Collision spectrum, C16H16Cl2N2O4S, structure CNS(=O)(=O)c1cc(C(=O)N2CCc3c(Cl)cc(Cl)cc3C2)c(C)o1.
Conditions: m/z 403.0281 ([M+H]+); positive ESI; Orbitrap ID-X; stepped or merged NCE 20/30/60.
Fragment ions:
msms = [(202.0170, 100, "C7H8NO4S+"), (403.0283, 46, "C16H17Cl2N2O4S+"), (55.0176, 42, "C3H3O+"), (109.0281, 36, "C6H5O2+"), (150.0230, 21, "C9H7Cl+"), (53.0384, 18, "C4H5+"), (81.0332, 17, "C5H5O+"), (193.0290, 15), (227.9980, 14, "C10H8Cl2NO+"), (149.0152, 11, "C9H6Cl+"), (115.0388, 10), (184.9920, 9, "C9H7Cl2+"), (97.0281, 9), (310.0408, 8), (68.0491, 6, "C4H6N+"), (280.0297, 6, "C14H12Cl2NO+"), (324.0198, 5), (43.0177, 5), (209.9874, 4, "C10H6Cl2N+"), (115.0540, 4, "C9H7+")]
